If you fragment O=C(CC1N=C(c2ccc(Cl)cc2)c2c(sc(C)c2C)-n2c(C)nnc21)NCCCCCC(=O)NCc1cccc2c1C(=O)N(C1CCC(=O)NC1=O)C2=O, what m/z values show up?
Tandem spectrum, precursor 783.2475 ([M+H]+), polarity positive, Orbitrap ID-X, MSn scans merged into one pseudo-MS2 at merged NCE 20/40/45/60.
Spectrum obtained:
150.037(20)
177.048(25) "C9H9N2S+"
218.075(71) "C11H12N3S+"
238.056(34)
246.070(44) "C12H12N3OS+"
271.072(19)
273.026(19)
288.098(27) "C14H14N3O4+"
289.057(29)
314.052(18)
341.062(100) "C17H14ClN4S+"
383.073(42)
